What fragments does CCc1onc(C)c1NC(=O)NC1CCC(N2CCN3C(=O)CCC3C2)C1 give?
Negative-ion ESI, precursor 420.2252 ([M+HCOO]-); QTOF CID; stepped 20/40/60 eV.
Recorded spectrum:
mass	relative abundance	Annotation
374.220	1.00	C19H28N5O3-
333.194	0.62	C17H25N4O3-
304.154	0.05
420.225	0.04
345.182	0.04
125.072	0.04	C6H9N2O-
84.045	0.02	C4H6NO-
Ion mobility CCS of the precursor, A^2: 204.0
